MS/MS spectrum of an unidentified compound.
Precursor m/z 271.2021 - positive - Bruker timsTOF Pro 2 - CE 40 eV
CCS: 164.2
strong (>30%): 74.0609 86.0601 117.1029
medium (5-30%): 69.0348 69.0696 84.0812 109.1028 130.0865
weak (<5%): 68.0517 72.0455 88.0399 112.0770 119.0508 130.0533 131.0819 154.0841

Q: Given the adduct [M+H]+, what is the neutral mass? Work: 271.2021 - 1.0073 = 270.1948 Da.
There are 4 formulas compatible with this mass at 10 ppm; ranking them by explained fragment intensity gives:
C14H26N2O3 +1.8 ppm, 95%
C7H23FN8O2 +7.5 ppm, 51%
C12H23FN6 -7.4 ppm, 46%
C7H23FN8O2 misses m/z 109.1028; C14H26N2O3 gets it as C8H13+.
The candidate C14H26N2O3 wins on explained fragment intensity; error +1.8 ppm, RDBE 3.
Fragment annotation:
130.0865 C6H12NO2+, loss of C8H15NO
117.1029 C5H13N2O+, loss of C9H14O2
109.1028 C8H13+, loss of C6H14N2O3
86.0601 C4H8NO+, loss of C10H19NO2
84.0812 C5H10N+, loss of C9H17NO3
74.0609 C3H8NO+, loss of C11H19NO2
69.0348 C4H5O+, loss of C10H22N2O2
Likely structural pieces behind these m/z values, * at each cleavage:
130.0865 *CN(C)C(=O)C(CC)O*
117.1029 *N(C)CCC(=O)NC
86.0601 *CCC(=O)NC
74.0609 *CC(=O)NC
Output: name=2-(cyclopentyloxy)-N-methyl-N-[2-(methylcarbamoyl)ethyl]butanamide; formula=C14H26N2O3; smiles=C(CN(C)C(=O)C(CC)OC1CCCC1)C(=O)NC
